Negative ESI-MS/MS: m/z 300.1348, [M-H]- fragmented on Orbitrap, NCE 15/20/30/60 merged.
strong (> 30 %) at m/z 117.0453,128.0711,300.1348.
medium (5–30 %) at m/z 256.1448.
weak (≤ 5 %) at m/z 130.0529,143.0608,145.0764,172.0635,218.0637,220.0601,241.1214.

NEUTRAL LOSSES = CO2 (carbon dioxide) to 256.1448
FORMULA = C16H19N3O3
GROUPS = carboxylic acid; amide; benzene ring; piperidine; imidazole
SMILES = CC(C(=O)N1CCC(C(=O)O)CC1)n1cnc2ccccc21
